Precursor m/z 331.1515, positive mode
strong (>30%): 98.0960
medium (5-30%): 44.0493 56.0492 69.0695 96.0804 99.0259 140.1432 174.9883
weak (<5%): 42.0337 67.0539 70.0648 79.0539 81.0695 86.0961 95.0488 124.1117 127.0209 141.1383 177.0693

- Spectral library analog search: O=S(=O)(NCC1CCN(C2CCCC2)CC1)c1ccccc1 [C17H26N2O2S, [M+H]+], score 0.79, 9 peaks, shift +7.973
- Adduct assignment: [M+H]+
- Which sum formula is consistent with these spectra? C15H26N2O2S2
- Write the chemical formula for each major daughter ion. 174.9883 C6H7O2S2+; 140.1432 C9H18N+; 99.0259 C5H7S+; 98.0960 C6H12N+; 96.0804 C6H10N+; 69.0695 C5H9+; 56.0492 C3H6N+; 44.0493 C2H6N+
- Structure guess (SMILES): CCc1ccc(S(=O)(=O)NCC2CCN(C(C)C)CC2)s1
- Instrument: Orbitrap ID-X
- Which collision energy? NCE 60%
